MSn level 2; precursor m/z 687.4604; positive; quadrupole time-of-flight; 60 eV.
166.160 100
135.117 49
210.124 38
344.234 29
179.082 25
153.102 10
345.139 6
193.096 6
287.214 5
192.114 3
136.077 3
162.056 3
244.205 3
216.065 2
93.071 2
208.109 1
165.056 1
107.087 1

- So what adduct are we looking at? [2M+H]+
- Neutral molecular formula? C20H29N3O2
- Annotated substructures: amide
- What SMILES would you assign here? CCc1c(C(=O)N(C)C2C3CC4CC(C3)CC2C4)[nH]c(C)c1C(N)=O
- Which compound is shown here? N2-(adamantan-2-yl)-3-ethyl-N2,5-dimethyl-1H-pyrrole-2,4-dicarboxamide
